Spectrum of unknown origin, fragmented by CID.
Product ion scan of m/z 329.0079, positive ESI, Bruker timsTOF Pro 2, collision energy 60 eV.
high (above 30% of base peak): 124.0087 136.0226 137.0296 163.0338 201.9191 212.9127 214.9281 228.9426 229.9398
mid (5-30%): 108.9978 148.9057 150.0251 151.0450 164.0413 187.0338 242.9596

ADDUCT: [M+H]+
NEUTRAL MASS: 327.9993
PRECURSOR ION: C11H14BrN4OS+
FRAGMENTS: 229.9398 C6H5BrN3S+, 214.9281 C6H4BrN2S+, 212.9127 C6H2BrN2S+
FORMULA: C11H13BrN4OS
RDBE: 7
GROUPS: amide; thiophene; pyrimidine; aryl bromide
SMILES: CC(C)C(Nc1ncnc2cc(Br)sc12)C(N)=O
